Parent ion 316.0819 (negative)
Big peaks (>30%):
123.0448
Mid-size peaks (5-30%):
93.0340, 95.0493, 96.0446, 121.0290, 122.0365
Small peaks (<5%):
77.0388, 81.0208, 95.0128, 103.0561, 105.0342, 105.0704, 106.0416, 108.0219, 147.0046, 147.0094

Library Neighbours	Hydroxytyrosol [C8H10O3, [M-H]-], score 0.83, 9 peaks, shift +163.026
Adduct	[M-H]-
Neutral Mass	317.0899
Formula	C16H15NO6
Precursor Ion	C16H14NO6-
Fragments	123.0448 C7H7O2-; 122.0365 C7H6O2-; 121.0290 C7H5O2-
Name	5-{[2-(2,3-dihydro-1,4-benzodioxin-6-yl)acetamido]methyl}furan-2-carboxylic acid
Smiles	O=C(Cc1ccc2c(c1)OCCO2)NCc1ccc(C(=O)O)o1
Instrument	Bruker timsTOF Pro 2
Collision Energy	60 eV
Ccs	191.7
